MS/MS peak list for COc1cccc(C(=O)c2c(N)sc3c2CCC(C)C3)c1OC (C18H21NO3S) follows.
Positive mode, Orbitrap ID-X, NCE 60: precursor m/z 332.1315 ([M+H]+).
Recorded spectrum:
strong (>30%): 194.063
medium (5-30%): 198.091 183.068 179.040 178.032 177.037 170.096 166.068 165.055 155.073 149.042 133.088 132.080 116.062 115.054 107.085 105.069
weak (<5%): 135.044 118.065
